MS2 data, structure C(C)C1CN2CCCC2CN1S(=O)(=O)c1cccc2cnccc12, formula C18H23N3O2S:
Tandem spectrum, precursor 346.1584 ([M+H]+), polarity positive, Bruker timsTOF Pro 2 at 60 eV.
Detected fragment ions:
| m/z | rel. int. |
|---|---|
| 70.066 | 29 |
| 81.058 | 24 |
| 82.066 | 92 |
| 84.081 | 999 |
| 96.081 | 49 |
| 124.112 | 38 |
| 125.108 | 96 |
| 128.050 | 77 |
CCS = 179.7
